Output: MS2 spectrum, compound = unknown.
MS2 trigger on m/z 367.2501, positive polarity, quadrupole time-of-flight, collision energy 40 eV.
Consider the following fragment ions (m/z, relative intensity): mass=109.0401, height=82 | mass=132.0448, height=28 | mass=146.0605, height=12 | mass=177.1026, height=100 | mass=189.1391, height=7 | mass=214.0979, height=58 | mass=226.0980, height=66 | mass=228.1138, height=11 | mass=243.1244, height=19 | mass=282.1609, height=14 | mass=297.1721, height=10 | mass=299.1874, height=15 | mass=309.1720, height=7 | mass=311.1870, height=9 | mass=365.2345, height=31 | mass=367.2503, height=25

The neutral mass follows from [M+H]+ as 367.2501 - 1.0073 = 366.2428 Da.
How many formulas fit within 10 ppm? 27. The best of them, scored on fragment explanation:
C19H31FN4O2 -0.8 ppm, 49%
C14H32ClFN8 +1.6 ppm, 71%
C22H30N4O +2.4 ppm, 100%
Chosen: C22H30N4O. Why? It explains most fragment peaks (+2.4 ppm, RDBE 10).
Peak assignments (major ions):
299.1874 C17H23N4O+, loss of C5H8
282.1609 C17H20N3O+, loss of C5H11N
243.1244 C13H15N4O+, loss of C9H16
226.0980 C13H12N3O+, loss of C9H19N
214.0979 C12H12N3O+, loss of C10H19N
177.1026 C10H13N2O+, loss of C12H18N2
146.0605 C9H8NO+, loss of C13H23N3
132.0448 C8H6NO+, loss of C14H25N3
109.0401 C5H5N2O+, loss of C17H26N2
Which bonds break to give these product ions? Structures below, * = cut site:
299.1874 *n1ncc(C(=O)Nc2cccc3c2CN(CC(C)C)C3)c1C
243.1244 *N1Cc2cccc(NC(=O)c3cnn(*)c3C)c2C1
177.1026 *C(=O)c1cnn(C2CCCC2)c1C
109.0401 *C(=O)c1cnn(*)c1C
Output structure Cc1c(C(=O)Nc2cccc3c2CN(CC(C)C)C3)cnn1C1CCCC1, formula C22H30N4O.
